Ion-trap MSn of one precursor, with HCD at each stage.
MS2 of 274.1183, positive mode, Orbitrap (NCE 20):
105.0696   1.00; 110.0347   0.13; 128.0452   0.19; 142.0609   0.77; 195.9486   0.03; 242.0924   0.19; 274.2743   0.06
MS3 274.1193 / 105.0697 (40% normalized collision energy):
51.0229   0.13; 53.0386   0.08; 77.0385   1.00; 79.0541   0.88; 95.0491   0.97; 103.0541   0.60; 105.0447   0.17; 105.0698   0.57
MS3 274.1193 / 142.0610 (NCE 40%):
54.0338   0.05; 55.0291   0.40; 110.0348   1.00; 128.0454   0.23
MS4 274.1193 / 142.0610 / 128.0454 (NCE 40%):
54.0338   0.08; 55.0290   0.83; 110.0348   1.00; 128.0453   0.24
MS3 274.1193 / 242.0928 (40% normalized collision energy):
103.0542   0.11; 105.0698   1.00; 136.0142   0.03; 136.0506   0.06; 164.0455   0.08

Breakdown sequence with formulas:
C14H16N3O3+, minus C6H7N3O3 gives C8H9+
C14H16N3O3+, minus C9H8O gives C5H8N3O2+, minus CH2 gives C4H6N3O2+
C14H16N3O3+, minus CH4O gives C13H12N3O2+
adduct	[M+H]+
formula	C14H15N3O3
smiles	COC(=O)c1[nH]ncc1NC(=O)C(C)c1ccccc1
